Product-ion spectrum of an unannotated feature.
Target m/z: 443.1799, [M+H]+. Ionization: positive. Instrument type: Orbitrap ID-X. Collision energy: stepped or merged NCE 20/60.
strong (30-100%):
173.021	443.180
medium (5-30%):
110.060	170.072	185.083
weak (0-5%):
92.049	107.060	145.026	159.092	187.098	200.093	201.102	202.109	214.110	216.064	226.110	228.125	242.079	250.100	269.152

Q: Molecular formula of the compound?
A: C22H21F3N6O
Q: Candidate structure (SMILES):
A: Cc1cccc(Nc2ccc(N3CCN(C(=O)c4cccc(C(F)(F)F)c4)CC3)nn2)n1
